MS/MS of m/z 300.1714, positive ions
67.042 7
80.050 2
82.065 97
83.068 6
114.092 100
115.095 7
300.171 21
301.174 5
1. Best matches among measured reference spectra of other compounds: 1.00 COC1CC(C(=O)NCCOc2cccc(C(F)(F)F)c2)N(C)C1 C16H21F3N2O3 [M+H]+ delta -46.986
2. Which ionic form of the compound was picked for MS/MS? [M+H]+
3. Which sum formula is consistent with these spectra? C17H21N3O2
4. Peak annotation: 114.092 C6H12NO+, 82.065 C5H8N+, 67.042 C4H5N+
5. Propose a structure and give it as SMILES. COC1CC(C(=O)NC2(c3cccc(C#N)c3)CC2)N(C)C1
6. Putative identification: (2S,4S)-N-[1-(3-cyanophenyl)cyclopropyl]-4-methoxy-1-methylpyrrolidine-2-carboxamide
7. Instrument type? Bruker timsTOF Pro 2
8. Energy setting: stepped 20/40/60 eV
9. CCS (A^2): 174.3
